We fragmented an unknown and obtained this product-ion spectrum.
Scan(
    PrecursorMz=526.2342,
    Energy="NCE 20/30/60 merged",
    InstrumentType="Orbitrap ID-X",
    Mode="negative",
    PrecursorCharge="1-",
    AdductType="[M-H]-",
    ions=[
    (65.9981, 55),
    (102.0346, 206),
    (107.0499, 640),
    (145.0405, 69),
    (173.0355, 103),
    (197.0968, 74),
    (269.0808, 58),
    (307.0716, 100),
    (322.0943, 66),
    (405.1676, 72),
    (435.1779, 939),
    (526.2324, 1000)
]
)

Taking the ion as [M-H]-, the neutral mass is 526.2342 + 1.0073 = 527.2415 Da.
My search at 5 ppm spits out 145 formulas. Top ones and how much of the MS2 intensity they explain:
C23H37N5O7S +0.2 ppm, 97%
C26H34ClN7O3 +0.6 ppm, 100%
C25H34N7O4P +0.9 ppm, 100%
C31H33N3O5 -1.0 ppm, 100%
C26H42ClN3O2S2 +1.5 ppm, 100%
Tied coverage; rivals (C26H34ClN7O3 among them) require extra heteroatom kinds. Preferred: C31H33N3O5, -1.0 ppm, RDBE 17.
Fragment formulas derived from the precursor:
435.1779 C24H25N3O5-, loss of C7H7
307.0716 C17H11N2O4-, loss of C14H21NO
197.0968 C14H13O-, loss of C17H19N3O4
173.0355 C9H5N2O2-, loss of C22H27NO3
145.0405 C8H5N2O-, loss of C23H27NO4
107.0499 C7H7O-, loss of C24H25N3O4
102.0346 C7H4N-, loss of C24H28N2O5
Annotation: Cc1cc(C(O)=C2C(=O)C(=O)N(CCCN3CCOCC3)C2c2ccncc2)ccc1OCc1ccccc1, C31H33N3O5
